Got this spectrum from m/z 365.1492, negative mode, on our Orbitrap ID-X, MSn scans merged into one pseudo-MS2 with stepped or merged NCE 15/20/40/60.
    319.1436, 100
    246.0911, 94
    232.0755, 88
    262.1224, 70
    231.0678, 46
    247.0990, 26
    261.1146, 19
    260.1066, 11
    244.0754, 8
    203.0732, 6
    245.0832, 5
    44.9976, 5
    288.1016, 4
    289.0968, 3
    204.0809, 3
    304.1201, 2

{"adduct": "[M+HCOO]-", "candidate_formulas": "C13H17FN8O (+0.2 ppm), C18H19F3N2 (+3.0 ppm), C16H16N8 (+3.8 ppm), C20H20N2O2 (-4.6 ppm); 17 CHNOPSFCl formulas within 5 ppm", "formula": "C20H20N2O2", "precursor_ion": "C21H21N2O4-", "smiles": "c1cccc2[nH]c(-c3cccc(OC)c3)c(C3CCC(=O)N3C)c12"}
